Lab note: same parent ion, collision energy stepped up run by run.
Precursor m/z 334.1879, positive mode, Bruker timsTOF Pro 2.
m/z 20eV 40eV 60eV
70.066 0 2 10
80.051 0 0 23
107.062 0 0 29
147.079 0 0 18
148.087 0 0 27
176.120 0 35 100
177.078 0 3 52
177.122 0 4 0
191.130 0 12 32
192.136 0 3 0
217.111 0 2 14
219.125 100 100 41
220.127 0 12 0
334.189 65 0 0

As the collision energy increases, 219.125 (C11H15N4O+) gives way to 176.120 (C10H14N3+) as the dominant ion.
ADDUCT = [M+H]+
FRAGMENTS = 219.125 C11H15N4O+; 217.111 C11H13N4O+; 191.130 C10H15N4+; 177.078 C8H9N4O+; 176.120 C10H14N3+; 148.087 C8H10N3+; 107.062 C6H7N2+; 80.051 C5H6N+
FORMULA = C16H23N5O3
SMILES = Cc1cc(CNC(=O)N2CCC(C(=O)O)C2)nc(N2CCCC2)n1
